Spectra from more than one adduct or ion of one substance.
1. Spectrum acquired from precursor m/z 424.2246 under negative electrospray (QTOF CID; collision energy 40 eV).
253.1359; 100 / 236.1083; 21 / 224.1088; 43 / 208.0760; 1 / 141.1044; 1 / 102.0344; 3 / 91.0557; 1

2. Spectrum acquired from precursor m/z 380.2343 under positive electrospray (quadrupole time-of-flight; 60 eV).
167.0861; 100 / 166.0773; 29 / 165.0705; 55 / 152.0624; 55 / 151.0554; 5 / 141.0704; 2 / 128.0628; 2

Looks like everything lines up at 379.2264 from 424.2246 as [M+HCOO]-, 379.2270 from 380.2343 as [M+H]+ neutral.
Formula: C23H29N3O2
Fragments: from the [M+HCOO]- precursor, 253.1359 C16H17N2O-; 236.1083 C16H14NO-; 224.1088 C15H14NO-; 102.0344 C7H4N-
Smiles: O=C(CCNC(=O)NC1CCCCC1)NC(c1ccccc1)c1ccccc1
